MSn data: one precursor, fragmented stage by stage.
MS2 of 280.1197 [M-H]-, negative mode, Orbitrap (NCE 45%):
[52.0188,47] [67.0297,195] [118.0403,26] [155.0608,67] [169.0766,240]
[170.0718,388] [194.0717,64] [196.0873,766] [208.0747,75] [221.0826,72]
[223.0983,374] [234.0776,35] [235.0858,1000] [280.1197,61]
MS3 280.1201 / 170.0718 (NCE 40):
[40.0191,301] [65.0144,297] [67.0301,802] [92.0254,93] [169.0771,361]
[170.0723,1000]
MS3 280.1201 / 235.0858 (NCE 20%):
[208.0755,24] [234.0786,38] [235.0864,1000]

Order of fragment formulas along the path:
C15H14N5O-, minus C5H6N2O gives C10H8N3-
C15H14N5O-, minus C2H5O gives C13H9N5-
Q: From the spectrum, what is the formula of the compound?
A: C15H15N5O
Q: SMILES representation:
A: OCCn1cc(Nc2ccnc(-c3ccccc3)n2)cn1
